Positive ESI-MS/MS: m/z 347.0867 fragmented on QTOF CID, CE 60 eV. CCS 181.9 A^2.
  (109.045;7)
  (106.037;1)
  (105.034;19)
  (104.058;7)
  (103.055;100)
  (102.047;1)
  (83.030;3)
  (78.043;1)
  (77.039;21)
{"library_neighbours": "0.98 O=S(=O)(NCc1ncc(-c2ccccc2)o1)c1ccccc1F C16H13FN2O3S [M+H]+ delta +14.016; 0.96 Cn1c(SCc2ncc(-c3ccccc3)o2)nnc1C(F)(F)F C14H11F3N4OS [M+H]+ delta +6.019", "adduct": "[M+H]+", "candidate_formulas": "C13H18ClF3O5 (-0.2 ppm), C17H15FN2O3S (+2.0 ppm), C15H17F2O5P (+3.6 ppm), C19H16ClFO3 (+6.4 ppm), C14H16F6OS (-9.2 ppm); 112 CHNOPSFCl formulas within 10 ppm", "formula": "C17H15FN2O3S", "fragments": "109.045 C7H6F+; 77.039 C6H5+", "smiles": "Cc1ccc(F)cc1S(=O)(=O)NCc1ncc(-c2ccccc2)o1"}
